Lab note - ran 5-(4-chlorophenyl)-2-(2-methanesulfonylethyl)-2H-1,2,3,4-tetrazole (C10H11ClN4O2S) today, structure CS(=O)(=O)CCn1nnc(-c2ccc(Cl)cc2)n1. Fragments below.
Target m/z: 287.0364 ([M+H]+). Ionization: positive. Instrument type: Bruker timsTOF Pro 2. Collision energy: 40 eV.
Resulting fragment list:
strong (>30%): 78.9850 [CH3O2S+]
medium (5-30%): 107.0170 [C3H7O2S+] 138.0107 152.0142
weak (<5%): 115.0545 116.0634 144.0676 153.0237 181.0275 [C7H6ClN4+] 207.0442 [C9H8ClN4+]
CCS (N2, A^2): 162.4
